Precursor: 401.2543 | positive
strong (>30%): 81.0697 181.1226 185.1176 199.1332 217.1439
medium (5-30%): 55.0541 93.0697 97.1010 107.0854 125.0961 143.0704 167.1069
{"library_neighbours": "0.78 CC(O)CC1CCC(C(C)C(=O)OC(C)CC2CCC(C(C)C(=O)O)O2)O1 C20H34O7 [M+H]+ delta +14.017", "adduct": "[M+H]+", "candidate_formulas": "C18H37FO8 (-0.6 ppm), C14H34ClFN8O2 (-1.8 ppm), C21H36O7 (+2.3 ppm), C15H38ClN6O2P (-3.0 ppm), C15H37N4O6P (+4.9 ppm); 26 CHNOPSFCl formulas within 5 ppm", "formula": "C21H36O7", "name": "Bonactin", "smiles": "C(O)(CC)CC1CCC(C(C)C(=O)OC(C)CC2CCC(C(C)C(=O)O)O2)O1", "main_family": "Streptomycetaceae", "instrument": "Orbitrap ID-X", "collision_energy": "merged NCE 15/20/60"}
